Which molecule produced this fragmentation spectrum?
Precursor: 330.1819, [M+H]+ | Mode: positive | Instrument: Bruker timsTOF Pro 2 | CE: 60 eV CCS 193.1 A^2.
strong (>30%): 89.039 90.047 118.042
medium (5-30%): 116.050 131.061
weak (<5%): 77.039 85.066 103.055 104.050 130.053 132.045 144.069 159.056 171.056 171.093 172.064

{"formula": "C18H23N3O3", "groups": "methoxy; tertiary amine; benzene ring; morpholine", "smiles": "COC1(c2noc(-c3ccc(CN4CCOCC4)cc3)n2)CCC1"}
